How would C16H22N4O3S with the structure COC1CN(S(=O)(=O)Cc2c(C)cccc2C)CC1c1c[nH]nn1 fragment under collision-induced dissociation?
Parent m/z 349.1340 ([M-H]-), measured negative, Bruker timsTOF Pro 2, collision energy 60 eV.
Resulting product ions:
#mz, rel. int.
108.057, 100
135.068, 95
107.049, 93
167.094, 84
109.028, 25
93.046, 7
124.051, 6
91.031, 5
104.038, 5
133.052, 5
78.035, 3
80.050, 3
